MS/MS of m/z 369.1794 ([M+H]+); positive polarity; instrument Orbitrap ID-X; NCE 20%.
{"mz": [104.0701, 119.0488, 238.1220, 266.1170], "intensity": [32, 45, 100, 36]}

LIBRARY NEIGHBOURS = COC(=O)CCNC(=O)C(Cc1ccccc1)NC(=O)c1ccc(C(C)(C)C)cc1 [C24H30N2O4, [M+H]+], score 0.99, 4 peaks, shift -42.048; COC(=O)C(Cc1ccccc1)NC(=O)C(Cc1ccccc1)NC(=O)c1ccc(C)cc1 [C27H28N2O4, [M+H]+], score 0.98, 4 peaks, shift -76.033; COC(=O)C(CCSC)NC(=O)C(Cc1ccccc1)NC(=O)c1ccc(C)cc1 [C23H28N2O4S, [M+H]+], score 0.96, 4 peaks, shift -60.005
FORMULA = C21H24N2O4
PRECURSOR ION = C21H25N2O4+
RDBE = 11
SMILES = COC(=O)CCNC(=O)C(Cc1ccccc1)NC(=O)c1ccc(C)cc1
